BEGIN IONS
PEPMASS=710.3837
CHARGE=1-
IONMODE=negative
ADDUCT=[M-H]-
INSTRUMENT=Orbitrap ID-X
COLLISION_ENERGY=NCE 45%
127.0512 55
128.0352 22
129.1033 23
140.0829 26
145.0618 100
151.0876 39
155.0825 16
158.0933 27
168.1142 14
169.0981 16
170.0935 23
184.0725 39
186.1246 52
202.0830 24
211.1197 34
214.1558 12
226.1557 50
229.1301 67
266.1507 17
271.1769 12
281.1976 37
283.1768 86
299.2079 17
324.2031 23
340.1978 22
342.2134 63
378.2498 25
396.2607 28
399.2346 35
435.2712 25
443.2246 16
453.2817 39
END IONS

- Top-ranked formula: C31H53N9O10
- Annotation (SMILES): CCC(C)C(NC(=O)CNC(=O)C(CC(C)C)NC(=O)C1CCCN1C(=O)CN)C(=O)NC(C)C(=O)NCC(=O)NC(CCC(N)=O)C(=O)O
- What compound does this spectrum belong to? Gplgiagq
